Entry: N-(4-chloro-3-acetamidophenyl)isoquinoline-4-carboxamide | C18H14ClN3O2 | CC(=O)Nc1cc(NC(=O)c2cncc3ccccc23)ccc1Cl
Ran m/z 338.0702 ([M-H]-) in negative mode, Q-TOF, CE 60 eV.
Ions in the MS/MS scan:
(101.038, 100); (101.072, 3); (102.031, 11); (102.035, 11) = C7H4N-; (128.050, 80) = C9H6N-; (167.001, 11) = C7H4ClN2O-
CCS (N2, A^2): 192.8
